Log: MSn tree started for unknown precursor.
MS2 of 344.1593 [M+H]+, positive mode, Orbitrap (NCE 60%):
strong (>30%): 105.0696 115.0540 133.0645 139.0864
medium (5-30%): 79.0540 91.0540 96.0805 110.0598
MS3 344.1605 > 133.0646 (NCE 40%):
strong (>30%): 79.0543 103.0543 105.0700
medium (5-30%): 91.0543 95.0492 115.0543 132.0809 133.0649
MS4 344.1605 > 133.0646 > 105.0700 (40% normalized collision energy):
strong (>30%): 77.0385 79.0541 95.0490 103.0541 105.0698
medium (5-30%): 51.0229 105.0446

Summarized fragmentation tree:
C18H22N3O4+ -(C9H13N3O3)-> C9H9O+ -(CO)-> C8H9+
- From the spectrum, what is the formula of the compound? C18H21N3O4
- Proposed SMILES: C1CCCC12NC(=O)N(CC(=O)NC1c3ccccc3CC1O)C2=O
